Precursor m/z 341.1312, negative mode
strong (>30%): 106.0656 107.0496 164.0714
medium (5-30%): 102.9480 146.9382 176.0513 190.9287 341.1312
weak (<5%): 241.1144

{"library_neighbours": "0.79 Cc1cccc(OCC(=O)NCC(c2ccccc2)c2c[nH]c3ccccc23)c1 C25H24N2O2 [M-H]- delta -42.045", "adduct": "[M-H]-", "formula": "C19H19FN2O3", "fragments": "241.1144 C15H14FN2-; 176.0513 C10H7FNO-; 164.0714 C9H10NO2-; 107.0496 C7H7O-; 106.0656 C7H8N-", "groups": "amide; lactam; benzene ring; aryl fluoride", "smiles": "Cc1ccccc1OCC(=O)NC1CC(=O)N(c2ccc(F)cc2)C1", "instrument": "Orbitrap ID-X", "collision_energy": "stepped or merged NCE 20/30/60"}
